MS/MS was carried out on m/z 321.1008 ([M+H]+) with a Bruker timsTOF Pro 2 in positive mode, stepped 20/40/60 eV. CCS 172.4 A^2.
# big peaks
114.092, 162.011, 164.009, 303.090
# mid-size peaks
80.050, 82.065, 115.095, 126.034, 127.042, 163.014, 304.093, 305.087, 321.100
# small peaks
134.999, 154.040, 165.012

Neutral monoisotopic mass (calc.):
320.0928
Formula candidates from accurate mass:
C10H20F3N2O2PS (0.0 ppm), C16H17ClN2O3 (+2.4 ppm), C8H15F3N4O6 (-2.6 ppm), C15H17N2O4P (+2.9 ppm), C12H21N2O4PS (-7.6 ppm); 75 CHNOPSFCl formulas within 10 ppm
Formula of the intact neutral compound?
C16H17ClN2O3
Canonical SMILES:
OCC1CC(OC)CN1C(=O)c1ccc2ccc(Cl)cc2n1
